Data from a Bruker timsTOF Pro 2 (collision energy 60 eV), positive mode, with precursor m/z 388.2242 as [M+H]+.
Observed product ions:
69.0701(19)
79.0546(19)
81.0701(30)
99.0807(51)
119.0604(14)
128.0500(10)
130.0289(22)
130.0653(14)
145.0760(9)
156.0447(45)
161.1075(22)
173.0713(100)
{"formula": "C21H29N3O4", "smiles": "CON(CC1CCOCC1)C(=O)CCc1nc(-c2ccc(C(C)C)cc2)no1", "name": "N-methoxy-N-[(oxan-4-yl)methyl]-3-{3-[4-(propan-2-yl)phenyl]-1,2,4-oxadiazol-5-yl}propanamide"}
